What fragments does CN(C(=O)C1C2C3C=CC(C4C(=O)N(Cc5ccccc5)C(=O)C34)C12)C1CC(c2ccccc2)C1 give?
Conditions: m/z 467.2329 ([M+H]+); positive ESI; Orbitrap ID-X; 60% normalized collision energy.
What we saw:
```text
65.0383: 2 "C5H5+"
91.0539: 100 "C7H7+"
103.0539: 3 "C8H7+"
105.0696: 2 "C8H9+"
115.0539: 7 "C9H7+"
116.0618: 14 "C9H8+"
117.0696: 17 "C9H9+"
129.0695: 18 "C10H9+"
131.0852: 68 "C10H11+"
145.0645: 4 "C10H9O+"
```
